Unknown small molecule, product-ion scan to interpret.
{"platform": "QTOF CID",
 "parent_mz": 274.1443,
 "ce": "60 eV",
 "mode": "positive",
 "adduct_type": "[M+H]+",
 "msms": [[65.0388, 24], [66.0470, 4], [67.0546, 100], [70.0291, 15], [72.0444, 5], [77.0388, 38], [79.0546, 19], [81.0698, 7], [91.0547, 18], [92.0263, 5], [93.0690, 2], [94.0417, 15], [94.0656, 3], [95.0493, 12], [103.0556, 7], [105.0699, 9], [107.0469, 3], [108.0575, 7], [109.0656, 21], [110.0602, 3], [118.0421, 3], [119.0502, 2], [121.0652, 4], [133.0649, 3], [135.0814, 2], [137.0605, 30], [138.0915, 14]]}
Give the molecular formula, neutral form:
C16H19NO3
Tentative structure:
COc1ccc2c(c1)OCCN(C(=O)C1CC=CC1)C2
Exam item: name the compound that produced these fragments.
4-(cyclopent-3-ene-1-carbonyl)-8-methoxy-2,3,4,5-tetrahydro-1,4-benzoxazepine
